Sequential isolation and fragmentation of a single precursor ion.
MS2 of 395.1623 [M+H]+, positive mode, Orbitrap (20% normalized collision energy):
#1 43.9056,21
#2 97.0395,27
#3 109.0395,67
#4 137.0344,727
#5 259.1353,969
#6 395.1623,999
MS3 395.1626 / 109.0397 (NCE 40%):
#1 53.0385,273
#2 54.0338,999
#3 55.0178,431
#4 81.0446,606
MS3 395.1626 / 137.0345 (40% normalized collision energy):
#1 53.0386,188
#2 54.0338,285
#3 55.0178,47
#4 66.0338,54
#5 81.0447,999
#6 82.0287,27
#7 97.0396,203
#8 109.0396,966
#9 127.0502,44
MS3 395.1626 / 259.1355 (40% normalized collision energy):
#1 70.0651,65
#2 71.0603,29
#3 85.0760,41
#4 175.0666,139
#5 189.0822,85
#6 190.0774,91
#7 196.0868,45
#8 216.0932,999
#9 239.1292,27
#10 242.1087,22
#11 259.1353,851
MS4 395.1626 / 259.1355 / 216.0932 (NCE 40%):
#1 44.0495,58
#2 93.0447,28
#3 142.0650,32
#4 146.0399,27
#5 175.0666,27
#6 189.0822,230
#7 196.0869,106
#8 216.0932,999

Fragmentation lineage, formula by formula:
C20H20FN6O2+, minus C15H15FN4O gives C5H5N2O+
C20H20FN6O2+, minus C14H15FN4 gives C6H5N2O2+
C20H20FN6O2+, minus C6H4N2O2 gives C14H16FN4+, minus C2H5N gives C12H11FN3+
1. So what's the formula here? C20H19FN6O2
2. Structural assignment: c1(-c2ccccc2)ncnc(N2CCN(C(=O)Cn3ncccc3=O)CC2)c1F
